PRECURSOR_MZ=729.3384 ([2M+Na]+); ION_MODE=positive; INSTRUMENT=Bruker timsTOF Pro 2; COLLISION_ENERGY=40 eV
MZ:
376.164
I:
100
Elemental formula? C20H23N3O3
Which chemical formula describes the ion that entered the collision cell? C40H46N6NaO6+
Write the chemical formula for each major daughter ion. 376.164 C20H23N3NaO3+
